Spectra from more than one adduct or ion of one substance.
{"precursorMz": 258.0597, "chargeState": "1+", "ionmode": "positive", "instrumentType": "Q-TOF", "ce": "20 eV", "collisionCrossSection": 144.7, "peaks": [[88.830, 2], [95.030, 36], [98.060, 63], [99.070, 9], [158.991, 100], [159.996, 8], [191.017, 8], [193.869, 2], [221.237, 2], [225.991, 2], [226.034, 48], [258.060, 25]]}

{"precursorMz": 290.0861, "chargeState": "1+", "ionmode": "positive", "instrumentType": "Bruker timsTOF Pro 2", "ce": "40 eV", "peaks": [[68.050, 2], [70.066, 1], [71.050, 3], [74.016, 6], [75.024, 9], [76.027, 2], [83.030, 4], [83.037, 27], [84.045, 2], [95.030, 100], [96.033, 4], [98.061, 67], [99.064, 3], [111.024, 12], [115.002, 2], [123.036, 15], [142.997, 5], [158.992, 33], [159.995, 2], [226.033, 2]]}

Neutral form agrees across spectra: 289.0786 from 258.0597 as [M+H-CH3OH]+; 289.0788 from 290.0861 as [M+H]+.
{"formula": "C12H16FNO4S", "fragments": "from the [M+H-CH3OH]+ precursor, 226.034 C10H9FNO2S+; 158.991 C6H4FO2S+; 99.070 C5H9NO+; 98.060 C5H8NO+; 95.030 C6H4F+", "smiles": "COC1CN(S(=O)(=O)c2ccccc2F)CC1OC"}
